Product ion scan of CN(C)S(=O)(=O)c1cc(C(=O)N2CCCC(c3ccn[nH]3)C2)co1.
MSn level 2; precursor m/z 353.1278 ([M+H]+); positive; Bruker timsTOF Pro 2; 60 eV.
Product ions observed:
202.0181  30%
110.0607  39%
108.0121  7%
95.0371  23%
95.0133  10%
82.0659  100%
81.0458  10%
80.0503  9%
Ion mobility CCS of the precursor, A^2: 186.4
